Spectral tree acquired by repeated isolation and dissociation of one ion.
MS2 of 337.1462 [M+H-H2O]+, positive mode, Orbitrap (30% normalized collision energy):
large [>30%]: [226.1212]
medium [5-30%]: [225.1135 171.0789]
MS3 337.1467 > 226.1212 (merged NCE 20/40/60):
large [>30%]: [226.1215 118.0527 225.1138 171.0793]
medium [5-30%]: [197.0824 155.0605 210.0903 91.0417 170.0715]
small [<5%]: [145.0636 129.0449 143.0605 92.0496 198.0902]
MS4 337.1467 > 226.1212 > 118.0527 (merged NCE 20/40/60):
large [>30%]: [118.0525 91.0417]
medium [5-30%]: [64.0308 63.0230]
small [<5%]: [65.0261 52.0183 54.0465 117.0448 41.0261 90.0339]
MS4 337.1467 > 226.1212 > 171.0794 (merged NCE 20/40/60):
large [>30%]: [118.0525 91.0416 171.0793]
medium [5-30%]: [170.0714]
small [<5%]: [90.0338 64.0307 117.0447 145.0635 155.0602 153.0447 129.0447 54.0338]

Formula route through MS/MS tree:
C19H18FN4O+ -(C6H4FO)-> C13H14N4+ -(C3H5N)-> C10H9N3+
formula	C19H19FN4O2
smiles	CCc1nc(-c2ccccc2NC(=O)C(C)Oc2ccccc2F)n[nH]1
